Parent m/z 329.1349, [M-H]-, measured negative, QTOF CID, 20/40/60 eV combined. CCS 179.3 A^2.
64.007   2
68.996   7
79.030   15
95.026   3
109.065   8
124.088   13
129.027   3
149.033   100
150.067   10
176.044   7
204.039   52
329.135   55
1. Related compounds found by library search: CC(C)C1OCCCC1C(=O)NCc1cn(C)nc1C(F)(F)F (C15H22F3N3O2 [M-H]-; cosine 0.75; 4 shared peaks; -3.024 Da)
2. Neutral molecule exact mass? 330.1416
3. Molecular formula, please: C13H17F3N6O
4. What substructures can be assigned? urea; pyrazole; trifluoromethyl
5. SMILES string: CCc1nn(C)cc1NC(=O)NCc1cc(C(F)(F)F)nn1C
